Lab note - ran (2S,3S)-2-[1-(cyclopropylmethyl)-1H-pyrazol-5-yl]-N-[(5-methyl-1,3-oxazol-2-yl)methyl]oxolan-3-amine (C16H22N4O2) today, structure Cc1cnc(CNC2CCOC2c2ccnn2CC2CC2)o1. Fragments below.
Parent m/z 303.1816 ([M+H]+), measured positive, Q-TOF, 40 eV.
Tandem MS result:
• 81.0448 <24>
• 84.0444 <23>
• 96.0446 <100>
• 107.0607 <15>
• 109.0762 <14>
• 119.0607 <17>
• 121.0764 <13>
• 122.0732 <12>
• 131.0614 <10>
• 134.0718 <28>
• 135.0788 <14>
• 135.0924 <13>
• 136.0864 <33>
• 148.0875 <31>
• 160.0891 <11>
Collision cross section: 169.9
